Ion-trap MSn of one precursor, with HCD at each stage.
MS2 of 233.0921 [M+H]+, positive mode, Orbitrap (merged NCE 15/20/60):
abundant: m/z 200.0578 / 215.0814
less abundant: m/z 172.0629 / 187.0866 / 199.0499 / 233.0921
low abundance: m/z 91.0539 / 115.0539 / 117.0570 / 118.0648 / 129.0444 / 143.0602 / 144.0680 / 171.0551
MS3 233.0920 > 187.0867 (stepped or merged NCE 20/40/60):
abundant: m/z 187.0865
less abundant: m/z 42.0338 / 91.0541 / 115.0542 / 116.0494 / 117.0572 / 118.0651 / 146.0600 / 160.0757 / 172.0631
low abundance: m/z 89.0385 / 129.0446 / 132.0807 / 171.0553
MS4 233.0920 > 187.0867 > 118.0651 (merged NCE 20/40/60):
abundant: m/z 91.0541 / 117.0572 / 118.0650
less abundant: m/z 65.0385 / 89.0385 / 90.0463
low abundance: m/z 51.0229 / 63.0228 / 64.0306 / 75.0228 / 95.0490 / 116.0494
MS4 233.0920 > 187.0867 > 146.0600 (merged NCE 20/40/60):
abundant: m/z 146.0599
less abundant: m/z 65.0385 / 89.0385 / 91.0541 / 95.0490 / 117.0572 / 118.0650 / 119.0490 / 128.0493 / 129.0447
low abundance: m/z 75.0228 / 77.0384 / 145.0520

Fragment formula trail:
C12H13N2O3+ -(CH2O2)-> C11H11N2O+ -(C2H3N)-> C9H8NO+
Formula	C12H12N2O3
Smiles	COc1ccccc1-c1nn(C)cc1C(=O)O
Name	3-(2-methoxyphenyl)-1-methyl-1H-pyrazole-4-carboxylic acid
